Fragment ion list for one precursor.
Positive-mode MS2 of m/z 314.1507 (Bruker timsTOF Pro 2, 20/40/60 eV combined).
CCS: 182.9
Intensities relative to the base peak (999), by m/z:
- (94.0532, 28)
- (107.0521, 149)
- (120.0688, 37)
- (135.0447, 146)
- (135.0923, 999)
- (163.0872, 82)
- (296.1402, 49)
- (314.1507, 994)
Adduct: [M+H]+
Formula: C17H19N3O3
Smiles: O=C(Cc1cn2c(n1)CCCC2)NCc1ccc(C(=O)O)cc1
